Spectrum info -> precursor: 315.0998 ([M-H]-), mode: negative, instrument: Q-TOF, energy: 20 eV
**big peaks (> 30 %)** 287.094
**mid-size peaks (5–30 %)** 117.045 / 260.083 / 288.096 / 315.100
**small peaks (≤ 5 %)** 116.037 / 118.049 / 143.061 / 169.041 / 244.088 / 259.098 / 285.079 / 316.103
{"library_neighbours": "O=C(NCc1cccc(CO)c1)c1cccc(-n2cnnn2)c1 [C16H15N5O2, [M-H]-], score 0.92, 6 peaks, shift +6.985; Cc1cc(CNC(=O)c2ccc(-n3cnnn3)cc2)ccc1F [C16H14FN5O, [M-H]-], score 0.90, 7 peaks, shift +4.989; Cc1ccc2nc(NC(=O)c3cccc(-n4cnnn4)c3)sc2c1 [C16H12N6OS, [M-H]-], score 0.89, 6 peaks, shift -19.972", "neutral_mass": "316.1073", "formula": "C17H12N6O", "smiles": "O=C(Nc1cnc2ccccc2c1)c1cccc(-n2cnnn2)c1"}
